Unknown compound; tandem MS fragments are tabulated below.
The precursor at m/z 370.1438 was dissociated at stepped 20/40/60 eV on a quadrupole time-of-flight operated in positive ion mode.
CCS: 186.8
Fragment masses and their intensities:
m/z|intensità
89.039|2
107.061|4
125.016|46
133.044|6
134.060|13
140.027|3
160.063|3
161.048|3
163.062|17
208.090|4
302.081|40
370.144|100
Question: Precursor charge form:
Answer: [M+H]+
Question: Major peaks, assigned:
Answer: 302.081 C14H13ClN5O+; 208.090 C12H15ClN+; 140.027 C7H7ClN+; 134.060 C8H8NO+; 125.016 C7H6Cl+
Question: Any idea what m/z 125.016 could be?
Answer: C7H6Cl+
Question: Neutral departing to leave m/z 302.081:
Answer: C5H8
Question: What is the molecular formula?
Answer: C19H20ClN5O
Question: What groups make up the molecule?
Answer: amide; benzene ring; pyridine; aryl chloride
Question: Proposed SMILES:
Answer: n1nn(C)c2ncc(C(=O)N(Cc3ccccc3Cl)C3CCCC3)cc12
